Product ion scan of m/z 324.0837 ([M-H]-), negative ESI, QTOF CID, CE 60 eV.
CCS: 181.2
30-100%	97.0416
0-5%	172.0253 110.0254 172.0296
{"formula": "C14H19N3O2S2", "fragments": "172.0253 C7H10NS2-; 110.0254 C5H4NO2-; 97.0416 C4H5N2O-", "smiles": "Cc1cc(NC(=O)C(C)SCc2csc(C(C)C)n2)on1"}
